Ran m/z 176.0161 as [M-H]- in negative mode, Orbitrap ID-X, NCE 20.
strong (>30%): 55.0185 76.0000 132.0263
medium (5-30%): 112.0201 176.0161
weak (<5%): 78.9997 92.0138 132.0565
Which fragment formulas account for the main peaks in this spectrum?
132.0263 C5H4F2NO-, 112.0201 C5H3FNO-
Assigned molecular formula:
C6H5F2NO3
RDB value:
4
Connectivity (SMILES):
O=C(O)Cc1coc(C(F)F)n1
